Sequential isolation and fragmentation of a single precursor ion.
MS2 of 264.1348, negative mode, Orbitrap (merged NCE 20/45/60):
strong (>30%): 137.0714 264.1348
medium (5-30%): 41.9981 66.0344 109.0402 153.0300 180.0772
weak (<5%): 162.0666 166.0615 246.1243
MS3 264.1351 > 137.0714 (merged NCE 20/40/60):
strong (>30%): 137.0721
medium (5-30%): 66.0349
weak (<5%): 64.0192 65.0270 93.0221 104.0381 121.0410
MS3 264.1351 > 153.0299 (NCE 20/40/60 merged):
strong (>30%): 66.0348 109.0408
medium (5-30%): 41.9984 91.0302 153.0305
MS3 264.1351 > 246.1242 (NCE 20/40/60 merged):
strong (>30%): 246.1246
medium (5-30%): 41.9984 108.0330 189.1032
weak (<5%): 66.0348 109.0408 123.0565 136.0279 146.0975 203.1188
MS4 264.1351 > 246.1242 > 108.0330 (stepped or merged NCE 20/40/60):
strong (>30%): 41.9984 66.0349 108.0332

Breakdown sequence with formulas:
C13H18N3O3- -(C6H9NO2)-> C7H9N2O-
C13H18N3O3- -(H2O)-> C13H16N3O2- -(C8H12NO)-> C5H4N2O-
Adduct	[M-H]-
Formula	C13H19N3O3
Smiles	CN(CC1(O)CCCC1)C(=O)c1cc(C(N)=O)c[nH]1
